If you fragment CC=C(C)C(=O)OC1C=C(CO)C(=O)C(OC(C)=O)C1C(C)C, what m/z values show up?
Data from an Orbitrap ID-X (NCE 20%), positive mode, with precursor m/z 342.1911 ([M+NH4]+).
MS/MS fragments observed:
{"mz": [83.0489, 165.0912, 207.1019, 123.0439, 225.1125, 137.0960, 247.1331, 147.0806, 55.0542, 95.0490, 265.1441, 183.1017],
 "abundance": [1000, 482, 402, 383, 347, 180, 161, 84, 74, 60, 57, 41]}
